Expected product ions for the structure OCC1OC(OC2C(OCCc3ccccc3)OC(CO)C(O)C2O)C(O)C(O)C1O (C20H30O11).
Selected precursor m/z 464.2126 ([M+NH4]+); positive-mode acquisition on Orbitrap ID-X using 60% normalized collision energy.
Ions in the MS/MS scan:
+++ (above 30% of base peak):
85.028
++ (5-30%):
57.033,61.028,69.033,81.033,97.028,109.028,127.039
+ (below 5%):
53.038,55.018,71.049,73.028,87.044,91.039,99.044,105.070
